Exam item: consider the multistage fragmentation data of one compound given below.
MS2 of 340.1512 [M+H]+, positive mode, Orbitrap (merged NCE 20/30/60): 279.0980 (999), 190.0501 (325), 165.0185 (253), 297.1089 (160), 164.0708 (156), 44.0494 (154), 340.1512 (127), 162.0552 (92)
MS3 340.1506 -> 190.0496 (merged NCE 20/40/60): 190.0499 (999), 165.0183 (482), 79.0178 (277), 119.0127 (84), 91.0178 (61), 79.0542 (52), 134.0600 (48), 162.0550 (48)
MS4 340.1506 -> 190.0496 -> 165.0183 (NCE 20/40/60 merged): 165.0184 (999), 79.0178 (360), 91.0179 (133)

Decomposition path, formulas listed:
C15H22N3O6+ -(C5H14N2O3)-> C10H8NO3+
1. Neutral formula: C15H21N3O6
2. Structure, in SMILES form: O=C(NCCO)c1cc(C(=O)NCCO)cc(C(=O)NCCO)c1
3. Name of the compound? LM 22A4
